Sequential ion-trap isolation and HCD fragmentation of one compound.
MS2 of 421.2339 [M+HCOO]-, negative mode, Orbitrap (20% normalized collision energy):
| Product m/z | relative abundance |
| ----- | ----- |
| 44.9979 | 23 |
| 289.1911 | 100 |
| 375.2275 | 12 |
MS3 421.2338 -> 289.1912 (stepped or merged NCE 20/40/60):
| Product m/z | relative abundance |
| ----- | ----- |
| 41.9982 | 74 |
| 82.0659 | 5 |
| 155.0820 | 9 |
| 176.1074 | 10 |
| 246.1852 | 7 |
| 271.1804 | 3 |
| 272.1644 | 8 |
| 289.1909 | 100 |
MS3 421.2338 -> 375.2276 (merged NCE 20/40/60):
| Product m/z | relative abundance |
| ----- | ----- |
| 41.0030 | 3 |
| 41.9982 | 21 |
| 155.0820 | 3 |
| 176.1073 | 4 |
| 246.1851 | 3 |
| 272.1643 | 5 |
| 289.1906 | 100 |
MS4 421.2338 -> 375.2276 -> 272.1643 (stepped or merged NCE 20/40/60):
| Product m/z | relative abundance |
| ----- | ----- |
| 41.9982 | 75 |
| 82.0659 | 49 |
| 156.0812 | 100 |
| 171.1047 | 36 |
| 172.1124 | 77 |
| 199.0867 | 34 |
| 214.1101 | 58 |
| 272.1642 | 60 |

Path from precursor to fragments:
C22H33N2O6- -(C5H8O4)-> C17H25N2O2-
C22H33N2O6- -(CH2O2)-> C21H31N2O4- -(C4H9NO2)-> C17H22NO2-
Elemental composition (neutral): C21H32N2O4
Elucidated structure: COC(=O)CCNC(=O)C(CC(C)C)NC(=O)c1ccc(C(C)(C)C)cc1
